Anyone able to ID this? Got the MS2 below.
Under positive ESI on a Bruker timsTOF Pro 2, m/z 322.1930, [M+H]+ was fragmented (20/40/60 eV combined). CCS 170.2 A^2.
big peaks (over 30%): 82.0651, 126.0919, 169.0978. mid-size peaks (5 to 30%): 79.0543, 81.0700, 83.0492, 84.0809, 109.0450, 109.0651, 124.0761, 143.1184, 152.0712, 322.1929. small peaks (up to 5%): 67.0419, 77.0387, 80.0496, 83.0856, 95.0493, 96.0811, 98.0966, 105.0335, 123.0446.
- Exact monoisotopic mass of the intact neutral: 321.1853
- Give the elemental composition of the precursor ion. C17H25FN3O2+
- For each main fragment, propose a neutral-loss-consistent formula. 169.0978 C8H13N2O2+; 152.0712 C8H10NO2+; 143.1184 C7H15N2O+; 126.0919 C7H12NO+; 109.0651 C7H9O+; 84.0809 C5H10N+; 82.0651 C5H8N+; 81.0700 C6H9+
- formula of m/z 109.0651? C7H9O+
- what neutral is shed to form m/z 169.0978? C9H12FN
- Diagnostic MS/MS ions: 109.0450 = fluorobenzyl, 84.0809 = tetrahydropyridinium (piperidine type)
- Identify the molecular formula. C17H24FN3O2
- In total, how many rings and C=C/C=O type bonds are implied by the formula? 7
- Functional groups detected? amide, urea, benzene ring, piperidine, aryl fluoride
- Can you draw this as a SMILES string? NC(=O)CC1CCN(C(=O)NCCCc2cccc(F)c2)CC1
